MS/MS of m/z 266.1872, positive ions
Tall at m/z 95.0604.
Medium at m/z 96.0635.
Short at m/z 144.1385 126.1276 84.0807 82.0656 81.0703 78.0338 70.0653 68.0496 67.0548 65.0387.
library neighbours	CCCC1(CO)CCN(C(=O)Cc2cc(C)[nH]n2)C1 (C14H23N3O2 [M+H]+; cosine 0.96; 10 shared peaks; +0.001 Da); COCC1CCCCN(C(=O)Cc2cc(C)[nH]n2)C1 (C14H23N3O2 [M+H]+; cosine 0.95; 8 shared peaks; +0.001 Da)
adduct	[M+H]+
neutral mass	265.1790
candidate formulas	C7H23N9S (+0.8 ppm), C14H23N3O2 (+3.4 ppm), C7H20FN9O (+9.2 ppm); 8 CHNOPSFCl formulas within 10 ppm
formula	C14H23N3O2
fragments	95.0604 C5H7N2+, 84.0807 C5H10N+, 70.0653 C4H8N+
smiles	c1(C)cc(CC(=O)N2CCC(CO)(C(C)C)C2)n[nH]1
instrument	Bruker timsTOF Pro 2
collision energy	60 eV
ccs	162.7
